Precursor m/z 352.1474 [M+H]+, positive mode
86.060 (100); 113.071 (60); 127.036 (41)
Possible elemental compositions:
C17H19F2N3O3 (+1.9 ppm), C13H23F5NO2P (+4.2 ppm), C20H18FN3O2 (+5.2 ppm), C12H25F4N3S2 (-7.1 ppm); 65 CHNOPSFCl formulas within 10 ppm
What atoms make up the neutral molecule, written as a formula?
C17H19F2N3O3
Candidate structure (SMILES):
CC(C)c1nnc(C2COCCN2C(=O)Cc2ccc(F)cc2F)o1
What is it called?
2-(2,4-difluorophenyl)-1-{3-[5-(propan-2-yl)-1,3,4-oxadiazol-2-yl]morpholin-4-yl}ethan-1-one
MS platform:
Bruker timsTOF Pro 2
Energy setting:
40 eV
CCS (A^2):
177.5
